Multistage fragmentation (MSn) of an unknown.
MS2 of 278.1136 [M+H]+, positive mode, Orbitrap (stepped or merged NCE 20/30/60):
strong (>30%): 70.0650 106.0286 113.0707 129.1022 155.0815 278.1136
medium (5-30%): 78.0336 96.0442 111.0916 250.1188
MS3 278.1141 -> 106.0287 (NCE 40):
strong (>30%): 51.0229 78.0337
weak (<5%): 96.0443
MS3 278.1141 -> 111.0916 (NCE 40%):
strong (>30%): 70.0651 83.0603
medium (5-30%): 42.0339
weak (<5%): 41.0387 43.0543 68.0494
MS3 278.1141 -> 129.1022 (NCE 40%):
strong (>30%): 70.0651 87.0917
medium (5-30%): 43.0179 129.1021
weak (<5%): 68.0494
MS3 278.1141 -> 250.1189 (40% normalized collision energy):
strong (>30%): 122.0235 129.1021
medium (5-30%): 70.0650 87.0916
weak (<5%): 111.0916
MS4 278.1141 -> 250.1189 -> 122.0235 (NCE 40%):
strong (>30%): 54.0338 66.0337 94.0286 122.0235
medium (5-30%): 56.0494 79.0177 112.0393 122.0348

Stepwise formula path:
C13H16N3O4+ -(C7H12N2O3)-> C6H4NO+
C13H16N3O4+ -(C7H5NO4)-> C6H11N2+
C13H16N3O4+ -(C7H3NO3)-> C6H13N2O+
C13H16N3O4+ -(CO)-> C12H16N3O3+ -(C6H12N2O)-> C6H4NO2+
Question: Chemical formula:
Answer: C13H15N3O4
Question: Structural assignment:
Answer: CC(=O)NC1CCN(C(=O)c2ccc(C(=O)O)nc2)C1
